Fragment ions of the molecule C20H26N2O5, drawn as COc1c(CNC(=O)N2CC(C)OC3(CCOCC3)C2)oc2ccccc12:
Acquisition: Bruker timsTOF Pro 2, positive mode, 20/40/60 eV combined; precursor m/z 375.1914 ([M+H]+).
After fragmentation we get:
375.1929 (2, C20H27N2O5+), 343.1662 (4, C19H23N2O4+), 227.1401 (14, C11H19N2O3+), 198.1134 (14, C10H16NO3+), 170.0821 (4, C8H12NO3+), 161.0606 (100, C10H9O2+), 146.0370 (4, C9H6O2+), 121.0293 (9, C7H5O2+), 115.0547 (2, C9H7+), 105.0707 (5, C8H9+), 87.0449 (2, C4H7O2+), 84.0451 (3, C4H6NO+)
